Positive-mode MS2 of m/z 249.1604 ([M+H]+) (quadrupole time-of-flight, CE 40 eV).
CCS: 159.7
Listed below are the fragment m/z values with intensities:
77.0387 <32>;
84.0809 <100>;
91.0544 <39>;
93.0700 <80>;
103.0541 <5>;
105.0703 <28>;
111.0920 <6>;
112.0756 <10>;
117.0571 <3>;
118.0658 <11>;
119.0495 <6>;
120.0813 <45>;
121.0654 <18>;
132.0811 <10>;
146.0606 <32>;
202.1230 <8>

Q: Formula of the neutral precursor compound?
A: C14H20N2O2
Q: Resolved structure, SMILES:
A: O=C(NCc1ccccc1CO)C1CCCNC1
